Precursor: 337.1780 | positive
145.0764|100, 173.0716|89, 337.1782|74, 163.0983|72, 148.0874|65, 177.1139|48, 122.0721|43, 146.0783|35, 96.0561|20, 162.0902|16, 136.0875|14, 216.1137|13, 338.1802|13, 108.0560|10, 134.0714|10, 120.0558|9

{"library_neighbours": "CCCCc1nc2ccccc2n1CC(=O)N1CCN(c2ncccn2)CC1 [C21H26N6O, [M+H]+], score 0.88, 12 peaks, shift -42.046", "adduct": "[M+H]+", "neutral_mass": "336.1699", "formula": "C18H20N6O", "fragments": "177.1139 C9H13N4+, 173.0716 C10H9N2O+, 163.0983 C8H11N4+, 148.0874 C8H10N3+, 145.0764 C9H9N2+", "smiles": "Cc1nc2ccccc2n1CC(=O)N1CCN(c2ncccn2)CC1", "instrument": "Bruker timsTOF Pro 2", "collision_energy": "40 eV", "ccs": "184.3"}
